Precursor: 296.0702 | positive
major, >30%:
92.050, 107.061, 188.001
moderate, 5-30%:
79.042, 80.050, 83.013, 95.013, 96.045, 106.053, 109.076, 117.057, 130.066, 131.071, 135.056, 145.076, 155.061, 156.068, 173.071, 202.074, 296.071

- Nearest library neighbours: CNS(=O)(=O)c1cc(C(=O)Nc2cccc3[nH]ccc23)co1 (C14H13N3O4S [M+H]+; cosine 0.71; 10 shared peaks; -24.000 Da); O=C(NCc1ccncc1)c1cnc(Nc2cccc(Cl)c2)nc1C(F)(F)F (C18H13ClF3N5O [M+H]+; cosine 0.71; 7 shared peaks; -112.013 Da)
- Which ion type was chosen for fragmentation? [M+H]+
- Candidate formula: C12H13N3O4S
- Molecular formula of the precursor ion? C12H14N3O4S+
- Write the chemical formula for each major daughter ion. 188.001 C6H6NO4S+; 107.061 C6H7N2+; 92.050 C6H6N+
- Any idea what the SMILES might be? S(=O)(=O)(NC)c1cc(C(=O)NCc2cccnc2)co1
- Proper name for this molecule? 5-(methylsulfamoyl)-N-[(pyridin-3-yl)methyl]furan-3-carboxamide
- MS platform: Bruker timsTOF Pro 2
- Energy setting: 40 eV
- Collision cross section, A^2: 177.3
